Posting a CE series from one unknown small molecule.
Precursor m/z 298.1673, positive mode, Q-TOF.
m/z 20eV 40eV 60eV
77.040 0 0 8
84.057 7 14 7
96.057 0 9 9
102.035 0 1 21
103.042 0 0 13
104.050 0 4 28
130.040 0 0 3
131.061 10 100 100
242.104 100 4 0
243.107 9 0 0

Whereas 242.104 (C12H12N5O+) is the most intense fragment under gentle conditions, 131.061 (C8H7N2+) prevails under harsh ones.
State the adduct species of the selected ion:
[M+H]+
What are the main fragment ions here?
242.104 C12H12N5O+, 131.061 C8H7N2+, 104.050 C7H6N+, 103.042 C7H5N+, 102.035 C7H4N+, 84.057 C3H6N3+
Which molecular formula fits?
C16H19N5O
Translate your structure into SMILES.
C(C)(C)(C)n1cc(NC(=O)CNc2ccc(C#N)cc2)cn1
